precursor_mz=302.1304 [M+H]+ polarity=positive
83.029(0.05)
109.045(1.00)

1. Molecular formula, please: C16H16FN3O2
2. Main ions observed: 109.045 C7H6F+
3. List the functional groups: urea; benzene ring; aryl fluoride; alkyne
4. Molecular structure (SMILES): C#CCN(Cc1ccc(F)cc1)C(=O)NCc1cc(C)on1
5. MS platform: Bruker timsTOF Pro 2
6. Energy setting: 40 eV
7. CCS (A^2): 168.1
